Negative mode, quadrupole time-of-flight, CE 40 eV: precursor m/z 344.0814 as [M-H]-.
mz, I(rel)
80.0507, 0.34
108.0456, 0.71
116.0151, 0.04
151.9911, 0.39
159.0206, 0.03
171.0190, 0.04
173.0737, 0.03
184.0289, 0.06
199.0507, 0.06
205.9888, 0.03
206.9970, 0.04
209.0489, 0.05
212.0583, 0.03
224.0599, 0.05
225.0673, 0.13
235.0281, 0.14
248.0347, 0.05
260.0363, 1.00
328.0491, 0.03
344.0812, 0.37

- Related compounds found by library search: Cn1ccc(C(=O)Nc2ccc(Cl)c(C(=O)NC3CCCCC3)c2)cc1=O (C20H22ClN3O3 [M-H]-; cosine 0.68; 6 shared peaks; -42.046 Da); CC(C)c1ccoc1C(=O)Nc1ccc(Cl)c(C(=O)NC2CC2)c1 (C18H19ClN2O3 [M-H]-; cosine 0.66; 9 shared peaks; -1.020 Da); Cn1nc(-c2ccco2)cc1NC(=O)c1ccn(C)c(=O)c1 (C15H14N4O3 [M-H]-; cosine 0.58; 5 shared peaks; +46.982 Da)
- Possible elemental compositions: C17H16ClN3O3 (+1.9 ppm), C12H22ClF2N3S2 (-7.2 ppm), C11H14F2N7O2P (-8.1 ppm), C11H15N5O8 (-9.8 ppm); 86 CHNOPSFCl formulas within 10 ppm
- Which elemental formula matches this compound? C17H16ClN3O3
- Write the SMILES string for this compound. Cn1ccc(C(=O)Nc2ccc(C(=O)NC3CC3)c(Cl)c2)cc1=O
